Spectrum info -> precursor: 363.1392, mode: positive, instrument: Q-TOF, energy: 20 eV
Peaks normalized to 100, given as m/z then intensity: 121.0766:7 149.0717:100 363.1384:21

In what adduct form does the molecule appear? [M+H]+
MolecularFormula: C18H20ClFN4O
What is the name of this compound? N-[1-(4-chloro-3-fluorophenyl)pyrrolidin-3-yl]-5-cyclopropyl-1-methyl-1H-pyrazole-4-carboxamide
Top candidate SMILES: Cn1ncc(C(=O)NC2CCN(c3ccc(Cl)c(F)c3)C2)c1C1CC1
